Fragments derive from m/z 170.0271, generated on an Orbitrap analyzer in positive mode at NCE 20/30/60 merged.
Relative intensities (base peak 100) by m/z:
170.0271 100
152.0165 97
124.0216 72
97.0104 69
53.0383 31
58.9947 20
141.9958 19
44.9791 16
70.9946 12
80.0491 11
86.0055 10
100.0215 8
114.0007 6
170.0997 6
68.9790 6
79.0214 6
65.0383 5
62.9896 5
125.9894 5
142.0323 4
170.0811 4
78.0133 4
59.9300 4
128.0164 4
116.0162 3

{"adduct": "[M+H]+", "formula": "C7H7NO2S", "groups": "carboxylic acid, thiazole", "smiles": "O=C(O)c1scnc1C1CC1"}
